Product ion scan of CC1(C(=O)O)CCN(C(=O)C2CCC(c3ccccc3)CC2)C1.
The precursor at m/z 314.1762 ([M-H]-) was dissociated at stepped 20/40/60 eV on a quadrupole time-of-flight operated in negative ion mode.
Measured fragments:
m/z|height|assignment
128.0718|5|C6H10NO2-
202.1237|19|C13H16NO-
241.1583|2|C17H21O-
270.1876|32|C18H24NO-
284.1634|2|C18H22NO2-
314.1758|100|C19H24NO3-
Ion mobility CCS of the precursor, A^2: 199.2
